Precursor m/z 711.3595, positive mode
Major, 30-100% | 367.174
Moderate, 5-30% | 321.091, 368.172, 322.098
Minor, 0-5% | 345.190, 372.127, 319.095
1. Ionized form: [2M+Na]+
2. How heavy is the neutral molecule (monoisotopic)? 344.1848
3. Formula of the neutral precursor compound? C18H24N4O3
4. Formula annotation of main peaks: 367.174 C18H24N4NaO3+
5. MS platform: Bruker timsTOF Pro 2
6. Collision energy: 20 eV
7. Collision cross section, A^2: 250.7
